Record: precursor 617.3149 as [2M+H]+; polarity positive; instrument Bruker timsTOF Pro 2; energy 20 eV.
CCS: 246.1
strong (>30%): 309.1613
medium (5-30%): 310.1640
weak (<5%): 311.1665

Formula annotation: C16H21FN2O3
Structural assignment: O=C(COc1ccccc1F)N1CC(NC2CCOCC2)C1
